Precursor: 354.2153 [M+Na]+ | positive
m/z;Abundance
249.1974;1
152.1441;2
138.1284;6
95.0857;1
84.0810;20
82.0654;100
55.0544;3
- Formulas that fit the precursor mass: C19H29N3O2 (+0.3 ppm), C12H29N9S (-1.8 ppm), C17H34NO3P (-4.7 ppm), C12H26FN9O (+5.0 ppm); 8 CHNOPSFCl formulas within 5 ppm
- Formula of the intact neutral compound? C19H29N3O2
- Molecular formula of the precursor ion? C19H29N3NaO2+
- Functional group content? amide, tertiary amine, piperidine, pyrrolidine
- In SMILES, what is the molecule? Cc1cc(C2CCCN2CC(=O)N2CCCC3CCCCC32)no1
- Which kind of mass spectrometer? Orbitrap ID-X
- Energy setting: NCE 60%
